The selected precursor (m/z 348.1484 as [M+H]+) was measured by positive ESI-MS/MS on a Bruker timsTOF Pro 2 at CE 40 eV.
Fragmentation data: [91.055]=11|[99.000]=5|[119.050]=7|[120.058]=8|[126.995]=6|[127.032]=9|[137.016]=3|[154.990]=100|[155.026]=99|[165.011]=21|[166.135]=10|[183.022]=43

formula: C18H22ClN3O2
smiles: CCOc1cc(Cl)ccc1C(=O)N1CCC(c2cnn(C)c2)CC1
